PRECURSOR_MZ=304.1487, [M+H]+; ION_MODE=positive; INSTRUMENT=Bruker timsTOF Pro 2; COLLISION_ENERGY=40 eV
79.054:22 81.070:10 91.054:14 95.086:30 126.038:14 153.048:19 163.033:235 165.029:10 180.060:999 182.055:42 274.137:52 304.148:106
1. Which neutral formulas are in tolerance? C13H22FN3O2S (-0.8 ppm), C8H23ClFN7S (+2.0 ppm), C16H21N3OS (+2.9 ppm), C12H21N3O6 (-5.3 ppm), C8H17F4N7O (-5.4 ppm); 29 CHNOPSFCl formulas within 10 ppm
2. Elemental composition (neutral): C16H21N3OS
3. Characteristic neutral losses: CH2O (formaldehyde) to 274.137
4. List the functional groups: thiophene, pyrimidine
5. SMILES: Cc1c(C)sc2ncnc(NC3CCC4(CC3)COC4)c12
